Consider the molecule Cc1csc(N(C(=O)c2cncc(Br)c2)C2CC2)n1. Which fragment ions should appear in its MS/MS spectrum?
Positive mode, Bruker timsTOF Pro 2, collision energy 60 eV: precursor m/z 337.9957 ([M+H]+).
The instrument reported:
75.0098; 5 / 76.0181; 41 / 77.0259; 4 / 105.9283; 3 / 126.0374; 10 / 128.9339; 7 / 155.9448; 100 / 183.9396; 6 / 185.9368; 7
CCS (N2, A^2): 166.3
